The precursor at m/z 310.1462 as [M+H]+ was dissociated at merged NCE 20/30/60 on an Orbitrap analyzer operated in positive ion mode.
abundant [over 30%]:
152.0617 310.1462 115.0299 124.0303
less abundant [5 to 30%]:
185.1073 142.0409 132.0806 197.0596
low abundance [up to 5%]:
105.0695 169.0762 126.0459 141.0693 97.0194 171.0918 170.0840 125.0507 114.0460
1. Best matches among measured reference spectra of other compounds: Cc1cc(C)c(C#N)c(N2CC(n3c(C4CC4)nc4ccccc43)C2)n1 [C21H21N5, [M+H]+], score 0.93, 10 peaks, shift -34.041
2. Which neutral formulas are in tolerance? C17H16FN5 (-0.2 ppm), C9H17F6N5 (+0.4 ppm), C14H17F2N5O (-3.9 ppm); 13 CHNOPSFCl formulas within 5 ppm
3. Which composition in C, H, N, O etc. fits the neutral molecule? C17H16FN5
4. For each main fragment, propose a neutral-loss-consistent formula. 185.1073 C12H13N2+, 152.0617 C7H7FN3+, 124.0303 C5H3FN3+
5. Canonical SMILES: Fc1cnc(N2CC(n3c(C4CC4)nc4ccccc43)C2)nc1
